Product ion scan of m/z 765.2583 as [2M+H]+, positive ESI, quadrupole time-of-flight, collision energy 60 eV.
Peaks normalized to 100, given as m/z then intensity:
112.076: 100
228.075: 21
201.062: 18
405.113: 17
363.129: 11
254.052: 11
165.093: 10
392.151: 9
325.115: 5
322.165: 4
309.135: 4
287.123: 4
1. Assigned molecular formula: C17H17F3N4O3
2. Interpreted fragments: 112.076 C6H10NO+
3. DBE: 10
4. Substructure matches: carboxylic acid; urea; benzene ring; pyrazole; trifluoromethyl
5. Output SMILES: O=C(Nc1cnn(-c2ccccc2)c1C(F)(F)F)NC1CCC(C(=O)O)C1
